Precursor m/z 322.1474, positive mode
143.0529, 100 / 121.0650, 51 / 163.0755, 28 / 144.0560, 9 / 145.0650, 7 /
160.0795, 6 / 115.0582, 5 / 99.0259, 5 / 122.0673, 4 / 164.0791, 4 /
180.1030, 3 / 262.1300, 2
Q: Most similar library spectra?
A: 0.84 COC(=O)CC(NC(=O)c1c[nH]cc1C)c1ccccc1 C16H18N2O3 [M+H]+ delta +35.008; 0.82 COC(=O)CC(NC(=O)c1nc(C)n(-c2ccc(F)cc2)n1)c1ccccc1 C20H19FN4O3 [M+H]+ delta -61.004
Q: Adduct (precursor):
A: [M+H]+
Q: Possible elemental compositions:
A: C15H17F2N5O (0.0 ppm), C17H23NO3S (+0.8 ppm), C10H23N7OS2 (-1.3 ppm), C12H18F3N5O2 (-3.5 ppm), C10H20FN7O2S (+5.6 ppm); 33 CHNOPSFCl formulas within 10 ppm
Q: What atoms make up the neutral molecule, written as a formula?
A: C17H23NO3S
Q: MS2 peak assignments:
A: 163.0755 C10H11O2+; 160.0795 C7H14NOS+; 145.0650 C10H9O+; 143.0529 C7H11OS+; 121.0650 C8H9O+
Q: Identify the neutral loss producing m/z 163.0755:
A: C7H13NOS
Q: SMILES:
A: OC(=O)CC(NC(=O)CC1CCSCC1)c1ccccc1C
Q: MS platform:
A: Bruker timsTOF Pro 2
Q: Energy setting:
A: 20 eV
Q: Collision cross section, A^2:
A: 178.1
